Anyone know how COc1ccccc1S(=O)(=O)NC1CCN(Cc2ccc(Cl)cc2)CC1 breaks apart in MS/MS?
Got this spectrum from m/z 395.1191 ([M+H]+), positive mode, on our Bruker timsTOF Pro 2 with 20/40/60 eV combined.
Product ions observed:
INTENSE [> 30 %]: 395.120, 125.016
MODERATE [5–30 %]: 208.089
FAINT [≤ 5 %]: 89.039, 82.066
